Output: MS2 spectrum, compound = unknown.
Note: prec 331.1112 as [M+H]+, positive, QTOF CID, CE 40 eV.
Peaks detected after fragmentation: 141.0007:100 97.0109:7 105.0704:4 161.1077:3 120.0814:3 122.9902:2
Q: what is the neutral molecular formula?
C17H18N2O3S
SMILES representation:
c1cc(C)cc(C2C(=O)NCCN2Cc2csc(C(=O)O)c2)c1
